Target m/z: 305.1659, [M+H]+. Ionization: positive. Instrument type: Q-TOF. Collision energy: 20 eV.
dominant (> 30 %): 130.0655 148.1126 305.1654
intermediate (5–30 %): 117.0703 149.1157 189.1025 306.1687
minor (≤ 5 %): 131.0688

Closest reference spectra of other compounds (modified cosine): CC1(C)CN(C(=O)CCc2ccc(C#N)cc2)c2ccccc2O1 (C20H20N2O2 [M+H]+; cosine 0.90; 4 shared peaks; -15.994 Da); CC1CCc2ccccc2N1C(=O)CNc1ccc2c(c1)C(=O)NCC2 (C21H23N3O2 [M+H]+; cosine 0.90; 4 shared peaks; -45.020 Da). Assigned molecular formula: C20H20N2O. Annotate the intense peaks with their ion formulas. 189.1025 C11H13N2O+, 148.1126 C10H14N+, 130.0655 C9H8N+, 117.0703 C9H9+. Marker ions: 130.0655 = indolylmethyl (quinolinium). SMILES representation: CN(C(=O)Cc1c[nH]c2ccccc12)C1Cc2ccccc2C1.
